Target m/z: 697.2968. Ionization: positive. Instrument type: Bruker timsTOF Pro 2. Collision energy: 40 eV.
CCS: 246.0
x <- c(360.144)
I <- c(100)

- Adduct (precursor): [2M+Na]+
- Neutral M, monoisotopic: 337.1539
- Molecular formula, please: C18H19N5O2
